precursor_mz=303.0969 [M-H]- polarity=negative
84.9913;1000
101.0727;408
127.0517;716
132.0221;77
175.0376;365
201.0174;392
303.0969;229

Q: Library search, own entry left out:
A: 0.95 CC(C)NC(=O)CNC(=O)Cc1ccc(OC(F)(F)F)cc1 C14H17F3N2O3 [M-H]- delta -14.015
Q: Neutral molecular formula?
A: C13H15F3N2O3
Q: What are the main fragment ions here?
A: 127.0517 C5H7N2O2-, 101.0727 C4H9N2O-, 84.9913 CF3O-
Q: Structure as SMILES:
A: CC(C)(NC(=O)Cc1ccc(OC(F)(F)F)cc1)C(N)=O
Q: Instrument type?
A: Bruker timsTOF Pro 2
Q: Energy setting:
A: stepped 20/40/60 eV
Q: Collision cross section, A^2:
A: 168.1
